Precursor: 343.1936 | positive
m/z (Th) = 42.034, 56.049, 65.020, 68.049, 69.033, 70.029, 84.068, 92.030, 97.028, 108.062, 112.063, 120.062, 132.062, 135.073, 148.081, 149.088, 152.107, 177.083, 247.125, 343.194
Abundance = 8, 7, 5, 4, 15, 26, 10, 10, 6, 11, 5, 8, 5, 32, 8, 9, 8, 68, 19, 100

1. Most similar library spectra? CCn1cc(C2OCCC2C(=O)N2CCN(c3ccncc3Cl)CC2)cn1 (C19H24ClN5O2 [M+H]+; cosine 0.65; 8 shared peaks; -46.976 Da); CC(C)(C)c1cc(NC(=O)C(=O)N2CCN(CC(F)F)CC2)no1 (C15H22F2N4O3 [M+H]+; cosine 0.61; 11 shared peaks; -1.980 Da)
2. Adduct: [M+H]+
3. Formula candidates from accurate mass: C16H24F2N4O2 (-1.2 ppm), C19H23FN4O (+2.1 ppm), C11H30N6O2S2 (-2.5 ppm), C15H28F2O6 (+2.7 ppm), C13H25F3N4O3 (-4.5 ppm); 21 CHNOPSFCl formulas within 5 ppm
4. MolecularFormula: C16H24F2N4O2
5. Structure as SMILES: CCn1nccc1C1OCCC1C(=O)N1CCN(CC(F)F)CC1
6. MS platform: Orbitrap ID-X, MSn scans merged into one pseudo-MS2
7. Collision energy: merged NCE 15/20/30/40/60
